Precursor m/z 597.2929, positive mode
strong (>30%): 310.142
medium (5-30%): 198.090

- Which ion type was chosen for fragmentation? [2M+Na]+
- What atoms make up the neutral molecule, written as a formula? C17H21NO3
- rdbe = 8
- Predicted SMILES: Cc1ccccc1C1CC1C(=O)NC(C)(C(=O)O)C1CC1
- Which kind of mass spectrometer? Bruker timsTOF Pro 2
- Collision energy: 20/40/60 eV combined
- Collision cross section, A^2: 249.0
